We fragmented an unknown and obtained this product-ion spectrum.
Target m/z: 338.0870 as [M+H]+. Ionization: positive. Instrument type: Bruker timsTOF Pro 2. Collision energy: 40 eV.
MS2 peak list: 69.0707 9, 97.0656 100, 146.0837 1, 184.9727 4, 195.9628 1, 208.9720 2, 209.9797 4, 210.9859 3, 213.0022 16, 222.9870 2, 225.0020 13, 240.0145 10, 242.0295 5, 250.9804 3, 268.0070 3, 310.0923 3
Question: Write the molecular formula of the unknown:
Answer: C15H20BrN3O
Question: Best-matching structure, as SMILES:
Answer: CCC1(C(=O)N2CCCC(c3ncc(Br)cn3)C2)CC1
